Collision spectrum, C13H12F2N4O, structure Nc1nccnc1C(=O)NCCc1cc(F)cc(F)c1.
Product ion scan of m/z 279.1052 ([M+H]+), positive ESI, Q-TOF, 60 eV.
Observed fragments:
strong (>30%): 94.0406 101.0392
medium (5-30%): 75.0234 [C6H3+] 67.0298 121.0458 74.0157 95.0295 [C6H4F+]
weak (<5%): 96.0560 [C4H6N3+] 141.0520 [C8H7F2+] 129.0455 115.0355 [C6H5F2+]
CCS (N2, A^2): 164.7
